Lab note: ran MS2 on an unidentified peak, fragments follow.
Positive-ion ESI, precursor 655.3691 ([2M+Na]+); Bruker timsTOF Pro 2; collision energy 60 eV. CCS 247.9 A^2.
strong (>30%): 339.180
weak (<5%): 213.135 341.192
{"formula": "C17H24N4O2", "smiles": "C12CN(CC(=O)Nc3cccc(CC)c3)CCC1N(C)C(=O)N2"}
